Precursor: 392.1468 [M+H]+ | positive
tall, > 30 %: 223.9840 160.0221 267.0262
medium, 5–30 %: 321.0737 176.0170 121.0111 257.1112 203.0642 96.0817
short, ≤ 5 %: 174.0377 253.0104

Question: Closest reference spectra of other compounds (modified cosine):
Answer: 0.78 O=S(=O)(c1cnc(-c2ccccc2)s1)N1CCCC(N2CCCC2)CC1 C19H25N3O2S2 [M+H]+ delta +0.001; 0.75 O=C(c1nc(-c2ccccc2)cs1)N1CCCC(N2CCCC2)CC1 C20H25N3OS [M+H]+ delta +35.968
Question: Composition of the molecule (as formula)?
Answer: C19H25N3O2S2
Question: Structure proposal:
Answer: O=S(=O)(c1csc(-c2ccccc2)n1)N1CCCC(N2CCCC2)CC1
Question: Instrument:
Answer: Bruker timsTOF Pro 2
Question: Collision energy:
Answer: 40 eV
Question: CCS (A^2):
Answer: 192.3
